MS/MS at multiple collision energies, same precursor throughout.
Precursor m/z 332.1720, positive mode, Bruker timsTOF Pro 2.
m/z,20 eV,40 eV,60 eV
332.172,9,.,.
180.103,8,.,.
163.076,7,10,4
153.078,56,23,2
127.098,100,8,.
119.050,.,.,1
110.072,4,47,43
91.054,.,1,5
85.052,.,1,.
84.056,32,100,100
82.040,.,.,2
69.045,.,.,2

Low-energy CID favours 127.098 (C5H11N4+), whereas high-energy CID favours 84.056 (C3H6N3+).
{"adduct": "[M+H]+", "fragments": "163.076 C10H11O2+; 153.078 C6H9N4O+; 127.098 C5H11N4+; 110.072 C5H8N3+; 84.056 C3H6N3+", "formula": "C16H21N5O3", "smiles": "CC(NC(=O)NCCc1ccc2c(c1)OCCO2)c1nncn1C", "name": "1-[2-(2,3-dihydro-1,4-benzodioxin-6-yl)ethyl]-3-[1-(4-methyl-4H-1,2,4-triazol-3-yl)ethyl]urea"}
